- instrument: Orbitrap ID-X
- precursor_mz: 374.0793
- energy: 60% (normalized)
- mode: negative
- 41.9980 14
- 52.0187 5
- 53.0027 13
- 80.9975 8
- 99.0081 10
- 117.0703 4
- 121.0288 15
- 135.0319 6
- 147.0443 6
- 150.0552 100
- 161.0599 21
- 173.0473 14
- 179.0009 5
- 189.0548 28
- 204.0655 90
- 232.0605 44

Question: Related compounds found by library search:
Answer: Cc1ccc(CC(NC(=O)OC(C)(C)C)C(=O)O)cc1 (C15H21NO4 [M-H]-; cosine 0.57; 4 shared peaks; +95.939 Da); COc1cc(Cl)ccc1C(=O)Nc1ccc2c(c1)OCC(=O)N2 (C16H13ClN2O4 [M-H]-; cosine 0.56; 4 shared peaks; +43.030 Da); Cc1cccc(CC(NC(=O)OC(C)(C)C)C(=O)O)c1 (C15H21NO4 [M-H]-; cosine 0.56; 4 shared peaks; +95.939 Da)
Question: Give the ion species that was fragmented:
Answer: [M+Cl]-
Question: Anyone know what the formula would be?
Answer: C19H17NO5
Question: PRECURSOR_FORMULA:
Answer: C19H17ClNO5-
Question: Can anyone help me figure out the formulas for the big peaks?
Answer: 232.0605 C12H10NO4-; 204.0655 C11H10NO3-; 150.0552 C8H8NO2-
Question: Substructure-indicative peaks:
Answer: 41.9980 = cyanate
Question: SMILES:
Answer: N(C(=O)C1CC(=O)OC1c1ccccc1)c1ccc(C(=O)OC)cc1
